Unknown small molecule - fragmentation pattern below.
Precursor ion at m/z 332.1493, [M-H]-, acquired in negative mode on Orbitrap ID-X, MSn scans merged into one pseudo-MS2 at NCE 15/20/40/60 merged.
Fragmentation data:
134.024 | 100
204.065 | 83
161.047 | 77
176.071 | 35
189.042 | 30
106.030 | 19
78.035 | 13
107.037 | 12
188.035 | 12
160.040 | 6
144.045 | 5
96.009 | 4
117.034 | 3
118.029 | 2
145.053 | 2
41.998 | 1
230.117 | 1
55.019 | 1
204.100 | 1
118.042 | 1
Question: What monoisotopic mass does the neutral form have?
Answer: 333.1576
Question: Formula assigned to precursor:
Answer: C18H22NO5-
Question: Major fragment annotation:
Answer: 204.065 C11H10NO3-; 189.042 C10H7NO3-; 176.071 C10H10NO2-; 161.047 C9H7NO2-; 134.024 C7H4NO2-
Question: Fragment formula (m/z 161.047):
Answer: C9H7NO2-
Question: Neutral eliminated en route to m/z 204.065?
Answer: C7H12O2
Question: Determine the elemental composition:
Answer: C18H23NO5
Question: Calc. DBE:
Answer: 8
Question: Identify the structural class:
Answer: Benzene and substituted derivatives / Anilides
Question: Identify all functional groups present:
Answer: lactone, amide, methoxy, benzene ring
Question: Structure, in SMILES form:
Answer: CC1(C)CC2(CCO1)OC(=O)CC2C(=O)Nc1ccc(OC)cc1
